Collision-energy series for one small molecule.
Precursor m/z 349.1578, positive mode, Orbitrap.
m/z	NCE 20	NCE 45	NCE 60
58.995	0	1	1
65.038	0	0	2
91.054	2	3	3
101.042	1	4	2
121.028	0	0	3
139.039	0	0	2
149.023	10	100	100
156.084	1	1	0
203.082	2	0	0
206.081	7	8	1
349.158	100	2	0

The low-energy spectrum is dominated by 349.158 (C18H25N2O3S+), the high-energy spectrum by 149.023 (C8H5O3+).
1. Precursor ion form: [M+H]+
2. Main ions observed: 149.023 C8H5O3+
3. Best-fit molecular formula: C18H24N2O3S
4. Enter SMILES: O=C(c1ccc2c(c1)OCO2)N1CCCN(C2CCSCC2)CC1
